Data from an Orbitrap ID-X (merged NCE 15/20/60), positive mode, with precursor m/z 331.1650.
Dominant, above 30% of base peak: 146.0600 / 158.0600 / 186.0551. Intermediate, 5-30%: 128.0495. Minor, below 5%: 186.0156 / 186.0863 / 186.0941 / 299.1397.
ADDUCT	[M+H]+
FORMULA	C18H22N2O4
GROUPS	ester, amide, methoxy, benzene ring, pyridine
SMILES	CCC(CC)(NC(=O)Cn1ccc2ccccc2c1=O)C(=O)OC
